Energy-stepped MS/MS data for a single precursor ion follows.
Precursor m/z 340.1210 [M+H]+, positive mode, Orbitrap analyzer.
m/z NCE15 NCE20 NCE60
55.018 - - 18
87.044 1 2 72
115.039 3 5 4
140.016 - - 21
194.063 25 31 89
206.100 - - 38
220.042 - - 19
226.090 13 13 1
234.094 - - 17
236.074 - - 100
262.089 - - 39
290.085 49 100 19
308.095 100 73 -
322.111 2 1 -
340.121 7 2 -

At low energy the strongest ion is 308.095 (C15H18NO4S+), but at high energy 236.074 (C12H14NO2S+) outgrows it.
fragments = 308.095 C15H18NO4S+, 290.085 C15H16NO3S+, 262.089 C14H16NO2S+, 236.074 C12H14NO2S+, 234.094 C13H16NOS+, 226.090 C11H16NO2S+, 220.042 C11H10NO2S+, 206.100 C12H16NS+
formula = C16H21NO5S
smiles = C1CCCc2c(sc(NC(=O)CCCC(=O)O)c2C(=O)OC)C1
